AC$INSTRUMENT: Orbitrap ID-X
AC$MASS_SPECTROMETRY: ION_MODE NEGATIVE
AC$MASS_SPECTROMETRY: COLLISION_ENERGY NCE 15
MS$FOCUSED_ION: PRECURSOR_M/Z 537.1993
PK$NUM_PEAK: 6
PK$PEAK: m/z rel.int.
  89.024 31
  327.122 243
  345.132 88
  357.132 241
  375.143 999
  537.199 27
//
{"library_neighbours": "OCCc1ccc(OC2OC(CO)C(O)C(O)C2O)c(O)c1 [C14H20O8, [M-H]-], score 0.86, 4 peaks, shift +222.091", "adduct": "[M-H]-", "formula": "C26H34O12", "fragments": "375.143 C20H23O7-, 357.132 C20H21O6-, 345.132 C19H21O6-, 327.122 C19H19O5-, 89.024 C3H5O3-", "name": "challenge-125", "smiles": "COc1cc(C(O)C2COC(c3ccc(OC4OC(CO)C(O)C(O)C4O)c(OC)c3)C2CO)ccc1O", "reported_from": "Saussurea laniceps"}
